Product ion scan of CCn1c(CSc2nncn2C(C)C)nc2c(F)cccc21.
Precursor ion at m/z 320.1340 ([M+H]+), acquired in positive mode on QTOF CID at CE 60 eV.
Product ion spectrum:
{"mz": [83.030,95.029,102.034,109.045,110.040,116.050,117.045,122.040,129.045,135.049,136.057,137.052,149.052,151.067,157.076,161.052,162.059,175.067,177.083,181.024], "RelativeIntensity": [26,10,19,75,31,8,11,24,15,18,31,48,100,33,8,10,11,31,49,14], "assignment": ["","","","C7H6F+","","","C7H5N2+","","C8H5N2+","","","C7H6FN2+","C8H6FN2+","C8H8FN2+","C10H9N2+","C9H6FN2+","C9H7FN2+","C10H8FN2+","C10H10FN2+","C8H6FN2S+"]}
